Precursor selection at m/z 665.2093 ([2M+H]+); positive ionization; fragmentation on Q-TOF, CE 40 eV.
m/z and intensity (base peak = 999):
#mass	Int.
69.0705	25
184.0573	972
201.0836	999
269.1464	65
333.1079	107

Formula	C14H18F2N2O3S
Precursor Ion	C28H37F4N4O6S2+
Rdbe	6
Groups	amide; sulfonamide; benzene ring; aryl fluoride
Smiles	C1CC1(C)CS(=O)(=O)NCCNC(=O)c1c(F)cccc1F
Name	2,6-difluoro-N-{2-[(1-methylcyclopropyl)methanesulfonamido]ethyl}benzamide
